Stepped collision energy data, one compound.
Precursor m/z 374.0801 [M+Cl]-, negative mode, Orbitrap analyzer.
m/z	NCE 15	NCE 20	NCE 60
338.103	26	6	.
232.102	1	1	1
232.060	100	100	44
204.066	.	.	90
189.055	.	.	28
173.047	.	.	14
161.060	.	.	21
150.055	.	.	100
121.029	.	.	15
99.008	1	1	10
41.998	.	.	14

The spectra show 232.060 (C12H10NO4-) as the strongest signal at low energy, with 150.055 (C8H8NO2-) taking its place at high energy.
Identify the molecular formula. C19H17NO5
Annotation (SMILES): COC(=O)c1ccc(NC(=O)C2CC(=O)OC2c2ccccc2)cc1
